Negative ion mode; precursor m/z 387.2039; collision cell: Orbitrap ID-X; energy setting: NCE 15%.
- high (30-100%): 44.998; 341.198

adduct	[M+HCOO]-
candidate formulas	C10H28FN8O2P (0.0 ppm), C19H26N4O2 (+0.4 ppm), C11H30N6O4S (+2.3 ppm), C16H32F2O3S (+4.9 ppm), C9H27FN10OS (-5.0 ppm); 20 CHNOPSFCl formulas within 5 ppm
formula	C19H26N4O2
precursor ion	C20H27N4O4-
groups	amide, benzene ring, pyrazole
smiles	Cc1ccc(NC(=O)C(C)Nc2cnn(CC3CCCO3)c2)cc1C
